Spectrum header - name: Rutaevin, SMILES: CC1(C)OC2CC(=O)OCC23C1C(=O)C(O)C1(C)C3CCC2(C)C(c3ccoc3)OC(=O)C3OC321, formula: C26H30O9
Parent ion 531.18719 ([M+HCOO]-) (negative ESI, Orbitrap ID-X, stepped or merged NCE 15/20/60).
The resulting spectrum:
[59.01325] 5
[65.03906] 15
[72.99249] 3
[83.04958] 4
[95.04961] 7
[105.03395] 7
[109.06523] 6
[111.04448] 4
[121.06517] 3
[123.04443] 60
[137.06003] 4
[161.06000] 5
[163.07555] 13
[166.02631] 8
[213.12762] 5
[223.11175] 3
[231.13798] 6
[259.13284] 8
[307.13309] 3
[485.18212] 100
